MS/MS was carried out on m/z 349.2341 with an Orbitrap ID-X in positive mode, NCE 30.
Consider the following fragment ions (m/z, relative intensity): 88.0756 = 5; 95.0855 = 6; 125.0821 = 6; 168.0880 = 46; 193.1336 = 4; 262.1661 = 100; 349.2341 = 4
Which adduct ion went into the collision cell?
[M+H]+
What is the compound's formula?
C17H28N6O2
Structure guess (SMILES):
n1cn2c(n1)CN(C(=O)NCC1(N3CCOCC3)CCCCC1)CC2
